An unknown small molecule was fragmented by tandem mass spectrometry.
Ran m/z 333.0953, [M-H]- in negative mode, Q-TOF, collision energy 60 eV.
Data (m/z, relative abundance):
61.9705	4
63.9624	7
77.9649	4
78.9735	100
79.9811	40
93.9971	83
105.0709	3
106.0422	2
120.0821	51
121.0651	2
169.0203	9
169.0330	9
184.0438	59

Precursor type [M-H]-; M(neutral) = 333.0953 + 1.0073 = 334.1026 Da.
10 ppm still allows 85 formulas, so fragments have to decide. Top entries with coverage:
C11H16F2N6O2S +0.7 ppm, 100%
C12H20FN4O2PS -0.9 ppm, 100%
C13H22N2O4S2 +1.4 ppm, 100%
C8H17F3N6O3S -2.7 ppm, 98%
Equal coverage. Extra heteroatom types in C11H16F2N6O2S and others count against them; C13H22N2O4S2 stands (+1.4 ppm, RDBE 4).
Subformula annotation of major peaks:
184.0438 C8H10NO2S-, loss of C5H11NO2S
169.0330 C8H9O2S-, loss of C5H12N2O2S
169.0203 C7H7NO2S-, loss of C6H14NO2S
93.9971 CH4NO2S-, loss of C12H17NO2S
79.9811 H2NO2S-, loss of C13H19NO2S
78.9735 HNO2S-, loss of C13H20NO2S
77.9649 NO2S-, loss of C13H21NO2S
63.9624 O2S-, loss of C13H21N2O2S
61.9705 NOS-, loss of C13H21NO3S
Bond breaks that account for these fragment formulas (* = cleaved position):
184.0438 *NS(=O)(=O)c1ccc(CC)cc1
169.0330 *S(=O)(=O)c1ccc(CC)cc1
93.9971 *NS(C)(=O)=O
These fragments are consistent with N-[1-(4-ethylbenzenesulfonamido)-2-methylpropan-2-yl]methanesulfonamide, C13H22N2O4S2 (CCc1ccc(S(=O)(=O)NCC(C)(C)NS(C)(=O)=O)cc1).
